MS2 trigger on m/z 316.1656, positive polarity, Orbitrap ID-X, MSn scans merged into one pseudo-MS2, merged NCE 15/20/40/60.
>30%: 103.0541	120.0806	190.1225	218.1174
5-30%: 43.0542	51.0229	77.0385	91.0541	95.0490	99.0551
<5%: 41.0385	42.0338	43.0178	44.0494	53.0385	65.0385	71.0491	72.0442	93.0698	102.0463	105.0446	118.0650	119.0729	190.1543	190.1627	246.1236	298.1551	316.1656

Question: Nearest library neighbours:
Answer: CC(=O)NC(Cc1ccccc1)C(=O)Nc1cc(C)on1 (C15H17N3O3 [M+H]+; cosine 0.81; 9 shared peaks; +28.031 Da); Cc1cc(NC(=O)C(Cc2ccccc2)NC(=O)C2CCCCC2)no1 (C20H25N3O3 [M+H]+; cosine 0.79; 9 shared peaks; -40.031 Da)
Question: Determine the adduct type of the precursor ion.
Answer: [M+H]+
Question: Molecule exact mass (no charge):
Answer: 315.1583
Question: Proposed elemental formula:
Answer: C17H21N3O3
Question: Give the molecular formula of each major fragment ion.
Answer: 218.1174 C13H16NO2+, 190.1225 C12H16NO+, 120.0806 C8H10N+
Question: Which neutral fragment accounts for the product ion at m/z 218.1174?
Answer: C4H6N2O
Question: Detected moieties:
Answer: amide, benzene ring
Question: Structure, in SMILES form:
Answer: Cc1cc(NC(=O)C(Cc2ccccc2)NC(=O)C(C)C)no1
